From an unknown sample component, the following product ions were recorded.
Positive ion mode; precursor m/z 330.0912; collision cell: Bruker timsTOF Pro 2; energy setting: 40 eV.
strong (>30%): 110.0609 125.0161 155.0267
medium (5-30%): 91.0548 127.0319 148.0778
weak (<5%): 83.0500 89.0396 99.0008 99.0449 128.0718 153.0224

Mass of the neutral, [M+H]+ basis: 330.0912 - 1.0073 = 329.0839 Da
Only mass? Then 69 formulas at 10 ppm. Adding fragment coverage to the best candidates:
C16H15N3O3S +1.6 ppm, 100%
C11H10F3N7O2 -2.7 ppm, 100%
C15H17ClFNO4 +2.8 ppm, 100%
C13H13F2N3O5 +4.9 ppm, 100%
Coverage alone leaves C15H17ClFNO4 and C16H15N3O3S tied. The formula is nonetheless C15H17ClFNO4 (+2.8 ppm, RDBE 7).
Annotated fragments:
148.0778 C6H11FNO2+, loss of C9H7ClO2
91.0548 C7H7+, loss of C8H11ClFNO4; benzyl/tropylium
83.0500 C5H7O+, loss of C10H11ClFNO3
Proposed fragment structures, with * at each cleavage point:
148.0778 *N1CCC(CF)(C(=O)O)C1
The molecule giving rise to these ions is COc1ccc(Cl)cc1CC(=O)N1CCC(CF)(C(=O)O)C1 (C15H17ClFNO4).
